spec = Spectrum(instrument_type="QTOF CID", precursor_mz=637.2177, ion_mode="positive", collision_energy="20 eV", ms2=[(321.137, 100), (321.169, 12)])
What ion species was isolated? [2M+H]+. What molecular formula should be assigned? C16H18N2O3S.
